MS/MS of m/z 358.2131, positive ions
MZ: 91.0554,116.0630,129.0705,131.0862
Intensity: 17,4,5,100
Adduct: [M+H]+
Neutral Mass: 357.2052
Formula: C20H27N3O3
Smiles: COCCN1C(=O)NC2CN(C(=O)C3(c4ccccc4C)CC3)CCC21
Instrument: Bruker timsTOF Pro 2
Collision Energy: 40 eV
Ccs: 178.1
